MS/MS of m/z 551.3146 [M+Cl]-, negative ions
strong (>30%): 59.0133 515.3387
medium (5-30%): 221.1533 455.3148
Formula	C31H48O6
Precursor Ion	C31H48ClO6-
Class	Steroids and steroid derivatives / Steroid esters
Np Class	Terpenoids / Triterpenoids
Smiles	CC(=O)OC1CC2(C)C(CC(O)C3C4(C)CCC(O)C(C)C4CCC32C)C1=C(CCC=C(C)C)C(=O)O
Name	fusidic acid
Instrument	Orbitrap ID-X
Collision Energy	NCE 15/20/60 merged
